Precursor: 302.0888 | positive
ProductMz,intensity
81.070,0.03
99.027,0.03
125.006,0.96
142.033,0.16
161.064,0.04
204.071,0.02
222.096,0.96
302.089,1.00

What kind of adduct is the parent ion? [M+H]+. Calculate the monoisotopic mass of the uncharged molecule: 301.0806. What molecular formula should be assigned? C13H19NO3S2. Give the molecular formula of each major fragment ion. 222.096 C12H16NOS+, 161.064 C7H13O2S+, 142.033 C6H8NOS+, 125.006 C6H5OS+, 81.070 C6H9+. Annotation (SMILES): Cc1ccsc1C(=O)NC1CCCC(S(C)(=O)=O)C1. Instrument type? Bruker timsTOF Pro 2. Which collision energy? 20 eV. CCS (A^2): 165.3.
